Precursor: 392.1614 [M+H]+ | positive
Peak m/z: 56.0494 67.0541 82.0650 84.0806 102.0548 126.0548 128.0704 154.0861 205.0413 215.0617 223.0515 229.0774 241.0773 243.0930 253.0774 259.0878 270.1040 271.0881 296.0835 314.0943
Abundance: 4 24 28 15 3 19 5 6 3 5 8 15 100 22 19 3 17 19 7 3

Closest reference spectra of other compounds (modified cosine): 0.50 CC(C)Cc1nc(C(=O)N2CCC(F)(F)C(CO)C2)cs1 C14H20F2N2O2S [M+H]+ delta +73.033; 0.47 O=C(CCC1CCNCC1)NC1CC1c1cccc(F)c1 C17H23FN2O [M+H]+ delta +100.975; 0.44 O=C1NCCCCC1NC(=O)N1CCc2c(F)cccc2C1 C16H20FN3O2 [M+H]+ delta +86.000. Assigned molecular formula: C19H22FN3O5. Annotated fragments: 271.0881 C15H12FN2O2+, 270.1040 C15H13FN3O+, 253.0774 C15H10FN2O+, 243.0930 C14H12FN2O+, 241.0773 C14H10FN2O+, 126.0548 C6H8NO2+, 82.0650 C5H8N+, 67.0541 C5H7+. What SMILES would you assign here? C(=O)(OCC)N1CCC(Nc2c(C(=O)OC)c(=O)[nH]c3ccc(F)cc23)CC1. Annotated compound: METHYL 4-{[1-(ETHOXYCARBONYL)PIPERIDIN-4-YL]AMINO}-6-FLUORO-2-OXO-1,2-DIHYDROQUINOLINE-3-CARBOXYLATE. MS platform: Orbitrap ID-X. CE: NCE 60.
